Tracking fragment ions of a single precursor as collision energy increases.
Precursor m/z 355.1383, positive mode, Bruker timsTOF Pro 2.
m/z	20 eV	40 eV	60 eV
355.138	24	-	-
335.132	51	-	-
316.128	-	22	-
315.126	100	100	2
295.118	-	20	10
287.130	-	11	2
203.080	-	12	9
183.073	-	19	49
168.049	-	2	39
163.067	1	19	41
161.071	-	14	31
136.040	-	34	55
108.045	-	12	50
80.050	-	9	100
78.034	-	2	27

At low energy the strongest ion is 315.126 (C16H16FN4O2+), but at high energy 80.050 (C5H6N+) outgrows it.
Adduct	[M+H]+
Fragments	335.132 C16H17F2N4O2+, 315.126 C16H16FN4O2+, 295.118 C16H15N4O2+, 287.130 C15H16FN4O+, 203.080 C9H10F3N2+, 183.073 C9H9F2N2+, 168.049 C8H6F2N2+, 163.067 C9H8FN2+
Formula	C16H17F3N4O2
Smiles	Cn1ccc(C(=O)NCC2CCc3nc(C(F)(F)F)cn3C2)cc1=O
